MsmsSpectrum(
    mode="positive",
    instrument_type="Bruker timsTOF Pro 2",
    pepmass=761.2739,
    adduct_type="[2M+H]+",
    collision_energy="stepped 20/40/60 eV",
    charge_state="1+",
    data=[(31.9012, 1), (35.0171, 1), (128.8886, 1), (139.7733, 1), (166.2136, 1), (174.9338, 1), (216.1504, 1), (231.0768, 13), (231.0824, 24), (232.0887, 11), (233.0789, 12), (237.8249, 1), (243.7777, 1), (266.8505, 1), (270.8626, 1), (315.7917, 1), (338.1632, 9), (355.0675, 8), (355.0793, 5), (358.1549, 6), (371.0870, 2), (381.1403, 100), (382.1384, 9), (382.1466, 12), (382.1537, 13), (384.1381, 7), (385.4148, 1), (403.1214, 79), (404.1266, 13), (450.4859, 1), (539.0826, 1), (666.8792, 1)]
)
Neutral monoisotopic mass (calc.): 380.1318. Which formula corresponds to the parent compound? C17H21FN4O3S. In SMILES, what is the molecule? S1(=O)(=O)CCCN1C1CCCN(C(=O)NCc2ccc(C#N)c(F)c2)C1.
